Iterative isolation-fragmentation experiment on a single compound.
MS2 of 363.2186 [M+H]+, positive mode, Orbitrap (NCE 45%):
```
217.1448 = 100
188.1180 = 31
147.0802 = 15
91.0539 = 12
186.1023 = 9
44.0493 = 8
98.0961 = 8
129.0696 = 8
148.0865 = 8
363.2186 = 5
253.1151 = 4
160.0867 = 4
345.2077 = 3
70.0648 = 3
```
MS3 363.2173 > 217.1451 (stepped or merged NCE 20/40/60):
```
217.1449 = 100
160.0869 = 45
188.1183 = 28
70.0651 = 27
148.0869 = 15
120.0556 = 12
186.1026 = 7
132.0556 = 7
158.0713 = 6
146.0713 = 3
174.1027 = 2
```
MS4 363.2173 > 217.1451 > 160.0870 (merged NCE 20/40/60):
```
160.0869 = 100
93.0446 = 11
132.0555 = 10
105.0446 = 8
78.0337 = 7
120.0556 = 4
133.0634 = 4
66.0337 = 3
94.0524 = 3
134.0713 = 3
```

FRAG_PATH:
C22H27N4O+ -(C10H10O)-> C12H17N4+ -(C3H7N)-> C9H10N3+
FORMULA	C22H26N4O
NAME	1-(3-{3-ETHYL-3H-IMIDAZO[4,5-B]PYRIDIN-2-YL}PYRROLIDIN-1-YL)-4-PHENYLBUTAN-1-ONE
SMILES	CCn1c(C2CCN(C(=O)CCCc3ccccc3)C2)nc2cccnc21
